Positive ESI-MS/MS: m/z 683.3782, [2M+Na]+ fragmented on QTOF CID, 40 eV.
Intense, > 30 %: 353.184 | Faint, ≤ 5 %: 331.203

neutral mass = 330.1943
formula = C19H26N2O3
fragments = 353.184 C19H26N2NaO3+
